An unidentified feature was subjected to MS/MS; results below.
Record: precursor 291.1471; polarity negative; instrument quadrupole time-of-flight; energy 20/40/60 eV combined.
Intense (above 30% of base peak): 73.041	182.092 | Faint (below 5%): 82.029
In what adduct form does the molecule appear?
[M-H]-
neutral_monoisotopic_mass:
292.1535
Parent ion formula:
C14H19N4O3-
Identify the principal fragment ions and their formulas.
182.092 C8H12N3O2-; 82.029 C4H4NO-; 73.041 C2H5N2O-
Assign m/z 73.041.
C2H5N2O-
Q: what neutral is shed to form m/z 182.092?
C6H7NO
Give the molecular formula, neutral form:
C14H20N4O3
What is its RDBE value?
7
Functional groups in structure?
urea
Give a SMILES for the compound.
Cc1noc(C)c1CNC(=O)N(C)Cc1c(C)noc1C
Compound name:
1,3-bis[(3,5-dimethyl-1,2-oxazol-4-yl)methyl]-3-methylurea
